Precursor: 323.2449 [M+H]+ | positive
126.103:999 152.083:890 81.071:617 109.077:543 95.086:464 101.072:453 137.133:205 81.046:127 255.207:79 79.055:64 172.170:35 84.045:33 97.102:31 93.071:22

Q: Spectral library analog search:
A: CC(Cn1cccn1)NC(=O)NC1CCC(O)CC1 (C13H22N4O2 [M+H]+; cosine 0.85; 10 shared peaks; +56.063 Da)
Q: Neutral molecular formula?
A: C17H30N4O2
Q: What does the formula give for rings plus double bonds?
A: 5
Q: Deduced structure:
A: CC(Cn1cccn1)NC(=O)NC(C(C)C)C1(CO)CCCC1
Q: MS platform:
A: Bruker timsTOF Pro 2
Q: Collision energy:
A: 40 eV
Q: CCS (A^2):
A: 180.9
